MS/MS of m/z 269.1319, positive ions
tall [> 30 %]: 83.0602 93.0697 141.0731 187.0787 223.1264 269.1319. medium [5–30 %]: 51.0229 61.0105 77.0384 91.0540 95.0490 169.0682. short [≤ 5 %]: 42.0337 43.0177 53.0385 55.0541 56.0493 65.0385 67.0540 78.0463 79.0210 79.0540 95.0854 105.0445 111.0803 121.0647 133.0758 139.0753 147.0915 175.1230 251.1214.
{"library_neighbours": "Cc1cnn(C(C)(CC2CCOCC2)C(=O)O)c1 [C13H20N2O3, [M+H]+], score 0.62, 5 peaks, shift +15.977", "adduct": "[M+H]+", "candidate_formulas": "C13H20N2O2S (+0.3 ppm), C11H14F2N6 (-0.7 ppm), C10H21FN2O3S (-4.0 ppm), C10H18F2N2O4 (+4.3 ppm), C8H15F3N6O (-4.9 ppm); 10 CHNOPSFCl formulas within 5 ppm", "formula": "C13H20N2O2S", "neutral_losses": "CH2O2 (formic acid (or H2O + CO)) to 223.1264", "groups": "carboxylic acid; thioether; pyrazole", "smiles": "CSCC1CCC(C(=O)O)(n2cc(C)cn2)CC1", "name": "1-(4-methyl-1H-pyrazol-1-yl)-4-[(methylsulfanyl)methyl]cyclohexane-1-carboxylic acid", "instrument": "Orbitrap ID-X, MSn scans merged into one pseudo-MS2", "collision_energy": "merged NCE 20/30/40/60"}
